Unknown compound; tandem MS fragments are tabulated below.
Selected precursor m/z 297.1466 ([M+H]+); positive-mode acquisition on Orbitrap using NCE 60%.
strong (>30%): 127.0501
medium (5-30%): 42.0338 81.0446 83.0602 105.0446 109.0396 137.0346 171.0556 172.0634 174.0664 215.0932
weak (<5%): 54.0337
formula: C15H16N6O
smiles: Cc1cc(C)n(-c2ccc(NC(=O)c3cn(C)cn3)cn2)n1
